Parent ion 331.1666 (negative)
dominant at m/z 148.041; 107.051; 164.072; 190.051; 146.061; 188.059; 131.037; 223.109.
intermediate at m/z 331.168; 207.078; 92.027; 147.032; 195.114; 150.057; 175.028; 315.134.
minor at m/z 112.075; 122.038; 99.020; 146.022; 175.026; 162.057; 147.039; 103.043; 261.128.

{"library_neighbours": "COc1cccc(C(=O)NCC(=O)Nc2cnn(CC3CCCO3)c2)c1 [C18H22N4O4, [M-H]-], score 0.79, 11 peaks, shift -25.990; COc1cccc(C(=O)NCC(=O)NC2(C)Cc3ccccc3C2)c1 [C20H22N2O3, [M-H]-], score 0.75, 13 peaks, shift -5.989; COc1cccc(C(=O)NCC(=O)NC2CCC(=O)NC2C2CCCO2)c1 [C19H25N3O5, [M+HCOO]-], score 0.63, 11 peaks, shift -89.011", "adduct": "[M-H]-", "formula": "C18H24N2O4", "precursor_ion": "C18H23N2O4-", "fragments": "164.072 C9H10NO2-, 148.041 C8H6NO2-, 107.051 C7H7O-", "smiles": "COc1cccc(C(=O)NCC(=O)NC2(C)CCOC2C2CC2)c1", "instrument": "Bruker timsTOF Pro 2", "collision_energy": "40 eV", "ccs": "183.6"}
